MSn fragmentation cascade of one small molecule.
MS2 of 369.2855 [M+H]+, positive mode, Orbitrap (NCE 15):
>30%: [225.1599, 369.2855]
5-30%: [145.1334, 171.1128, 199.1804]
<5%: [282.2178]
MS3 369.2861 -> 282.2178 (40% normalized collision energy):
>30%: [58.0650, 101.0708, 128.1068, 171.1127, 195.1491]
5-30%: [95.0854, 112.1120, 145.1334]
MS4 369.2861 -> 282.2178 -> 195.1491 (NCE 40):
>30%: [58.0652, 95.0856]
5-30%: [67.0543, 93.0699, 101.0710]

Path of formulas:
C19H37N4O3+ -(C4H9NO)-> C15H28N3O2+ -(C4H9NO)-> C11H19N2O+
FORMULA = C19H36N4O3
SMILES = CC(CNC(=O)NCC1(N2CCOCC2)CCCCC1)N1CCOCC1
